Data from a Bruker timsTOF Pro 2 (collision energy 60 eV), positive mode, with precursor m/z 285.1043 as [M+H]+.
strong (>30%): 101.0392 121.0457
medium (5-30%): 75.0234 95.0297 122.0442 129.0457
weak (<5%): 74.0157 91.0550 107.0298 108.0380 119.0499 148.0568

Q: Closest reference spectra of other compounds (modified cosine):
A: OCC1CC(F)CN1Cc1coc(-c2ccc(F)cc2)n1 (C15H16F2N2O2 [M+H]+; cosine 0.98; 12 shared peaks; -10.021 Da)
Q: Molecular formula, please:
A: C16H13FN2O2
Q: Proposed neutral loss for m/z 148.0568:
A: C7H7NO2
Q: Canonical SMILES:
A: Cc1cccn(Cc2coc(-c3ccc(F)cc3)n2)c1=O
